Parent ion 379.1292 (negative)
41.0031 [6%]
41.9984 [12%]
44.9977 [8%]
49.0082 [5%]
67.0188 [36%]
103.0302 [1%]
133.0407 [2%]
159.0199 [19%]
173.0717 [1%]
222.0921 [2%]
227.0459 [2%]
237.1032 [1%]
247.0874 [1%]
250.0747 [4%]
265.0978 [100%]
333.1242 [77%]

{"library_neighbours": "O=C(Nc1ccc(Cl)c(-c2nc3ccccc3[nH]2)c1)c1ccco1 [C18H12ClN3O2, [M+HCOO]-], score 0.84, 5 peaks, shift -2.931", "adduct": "[M+HCOO]-", "neutral_mass": "334.1317", "candidate_formulas": "C10H24F2N4O2S2 (+0.4 ppm), C12H19F5N2O3 (-1.8 ppm), C20H18N2O3 (-2.2 ppm), C13H24ClN4O2P (-4.6 ppm); 31 CHNOPSFCl formulas within 5 ppm", "formula": "C20H18N2O3", "neutral_losses": "CH2O2 (formic acid from the adduct) to 333.1242", "smiles": "c1cc(C(=O)Nc2cccc(NC(=O)c3ccco3)c2)ccc1CC", "instrument": "Orbitrap ID-X, MSn scans merged into one pseudo-MS2", "collision_energy": "stepped or merged NCE 15/20/40/60"}
